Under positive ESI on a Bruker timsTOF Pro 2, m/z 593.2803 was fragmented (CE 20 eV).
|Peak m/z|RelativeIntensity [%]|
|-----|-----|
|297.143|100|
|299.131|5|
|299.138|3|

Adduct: [2M+H]+
Formula: C15H21FN2OS
